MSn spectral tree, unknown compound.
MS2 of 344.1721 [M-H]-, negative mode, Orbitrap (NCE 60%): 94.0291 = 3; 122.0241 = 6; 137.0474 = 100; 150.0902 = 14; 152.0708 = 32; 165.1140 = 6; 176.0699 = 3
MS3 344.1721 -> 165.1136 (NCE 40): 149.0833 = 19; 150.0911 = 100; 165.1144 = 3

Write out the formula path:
C17H22N5O3- -(C9H9NO3)-> C8H13N4-
1. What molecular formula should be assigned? C17H23N5O3
2. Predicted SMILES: COc1cc(NC(=O)Nc2c(C)nc(N(C)C)nc2C)cc(OC)c1
